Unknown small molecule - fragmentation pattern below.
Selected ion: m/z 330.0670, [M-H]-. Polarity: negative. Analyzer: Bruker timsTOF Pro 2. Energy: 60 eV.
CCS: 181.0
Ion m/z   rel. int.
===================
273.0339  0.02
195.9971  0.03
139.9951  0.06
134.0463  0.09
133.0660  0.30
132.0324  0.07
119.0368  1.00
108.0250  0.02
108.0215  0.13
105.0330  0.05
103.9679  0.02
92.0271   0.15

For [M-H]- the neutral molecule weighs 330.0670 + 1.0073 = 331.0743.
77 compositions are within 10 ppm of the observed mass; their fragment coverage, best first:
C14H13N5O3S +1.1 ppm, 100%
C12H15FN3O5P +2.8 ppm, 100%
C9H16F2N3O6P -0.6 ppm, 99%
Fragment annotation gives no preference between C14H13N5O3S and C12H15FN3O5P; C14H13N5O3S is the formula (+1.1 ppm, RDBE 11).
Top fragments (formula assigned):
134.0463 C5H4N5-, loss of C9H8O3S
133.0660 C9H9O-, loss of C5H3N5O2S
132.0324 C5H2N5-, loss of C9H10O3S
119.0368 C5H3N4-, loss of C9H9NO3S
105.0330 C7H5O-, loss of C7H7N5O2S
Q: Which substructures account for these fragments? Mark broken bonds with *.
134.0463 *Nc1nc2ncccn2n1
133.0660 *c1ccc(OC2CC2)cc1
132.0324 *Nc1nc2ncccn2n1
119.0368 *c1nc2ncccn2n1
Our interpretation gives 4-cyclopropoxy-N-{[1,2,4]triazolo[1,5-a]pyrimidin-2-yl}benzene-1-sulfonamide (C14H13N5O3S): O=S(=O)(Nc1nc2ncccn2n1)c1ccc(OC2CC2)cc1
